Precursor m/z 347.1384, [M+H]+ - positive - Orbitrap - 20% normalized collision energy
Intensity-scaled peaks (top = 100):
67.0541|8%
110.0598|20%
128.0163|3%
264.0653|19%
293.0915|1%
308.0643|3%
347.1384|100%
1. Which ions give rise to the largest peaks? 264.0653 C16H10NO3+, 110.0598 C6H8NO+, 67.0541 C5H7+
2. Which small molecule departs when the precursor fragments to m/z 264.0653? C5H9N
3. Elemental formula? C21H18N2O3
4. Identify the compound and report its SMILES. Cc1cc(N2C(=O)c3ccccc3C2=O)ccc1C(=O)N1CC=CCC1
